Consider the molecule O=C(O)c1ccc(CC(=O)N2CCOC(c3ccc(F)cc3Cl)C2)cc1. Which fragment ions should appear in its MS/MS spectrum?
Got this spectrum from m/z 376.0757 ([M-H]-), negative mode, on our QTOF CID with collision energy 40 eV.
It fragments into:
big peaks [>30%] | 117.0345 [C8H5O-], 171.0015 [C8H5ClFO-], 91.0557 [C7H7-]
mid-size peaks [5-30%] | 84.0456 [C4H6NO-]
small peaks [<5%] | 214.0438 [C10H10ClFNO-], 158.0593 [C10H8NO-], 148.0558 [C9H7FN-], 184.0763 [C12H10NO-], 135.0437 [C8H7O2-], 184.0334 [C9H8ClFN-]
Collision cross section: 183.9
